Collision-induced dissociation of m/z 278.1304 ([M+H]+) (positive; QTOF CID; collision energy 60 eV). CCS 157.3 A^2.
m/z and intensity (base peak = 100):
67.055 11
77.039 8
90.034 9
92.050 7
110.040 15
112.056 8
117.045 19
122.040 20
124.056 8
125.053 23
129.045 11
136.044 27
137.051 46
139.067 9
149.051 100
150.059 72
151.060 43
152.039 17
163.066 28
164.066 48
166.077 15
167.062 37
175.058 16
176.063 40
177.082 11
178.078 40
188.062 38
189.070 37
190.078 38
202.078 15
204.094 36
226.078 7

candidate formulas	C6H18ClF2N7O (+0.7 ppm), C7H16FN9S (-0.8 ppm), C16H20ClNO (-0.8 ppm), C14H16FN3O2 (+1.7 ppm), C8H18F3N3O4 (-6.6 ppm); 17 CHNOPSFCl formulas within 10 ppm
formula	C14H16FN3O2
fragments	178.078 C9H9FN3+, 176.063 C9H7FN3+, 150.059 C8H7FN2+, 149.051 C8H6FN2+, 137.051 C7H6FN2+
rdbe	8
smiles	Cn1c(N2CCCC(C(=O)O)C2)nc2c(F)cccc21
